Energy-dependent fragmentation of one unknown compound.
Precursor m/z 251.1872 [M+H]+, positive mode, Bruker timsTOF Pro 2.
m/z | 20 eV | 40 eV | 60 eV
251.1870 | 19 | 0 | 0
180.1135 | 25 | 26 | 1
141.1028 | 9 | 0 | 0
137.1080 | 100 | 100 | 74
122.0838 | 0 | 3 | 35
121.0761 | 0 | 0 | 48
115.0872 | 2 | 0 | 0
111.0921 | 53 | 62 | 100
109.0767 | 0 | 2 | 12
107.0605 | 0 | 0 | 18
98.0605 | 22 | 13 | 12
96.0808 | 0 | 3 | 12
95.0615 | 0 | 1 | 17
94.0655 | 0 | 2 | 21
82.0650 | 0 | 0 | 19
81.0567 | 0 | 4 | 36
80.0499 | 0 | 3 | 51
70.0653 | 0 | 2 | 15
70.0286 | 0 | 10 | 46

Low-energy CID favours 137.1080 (C8H13N2+), whereas high-energy CID favours 111.0921 (C6H11N2+).
{"fragments": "180.1135 C9H14N3O+, 137.1080 C8H13N2+, 122.0838 C7H10N2+, 121.0761 C7H9N2+, 111.0921 C6H11N2+, 109.0767 C6H9N2+, 107.0605 C6H7N2+, 98.0605 C5H8NO+", "formula": "C13H22N4O", "name": "N-[1-(1,3,5-trimethyl-1H-pyrazol-4-yl)ethyl]pyrrolidine-1-carboxamide", "smiles": "C1CCN(C(=O)NC(C)c2c(C)nn(C)c2C)C1"}
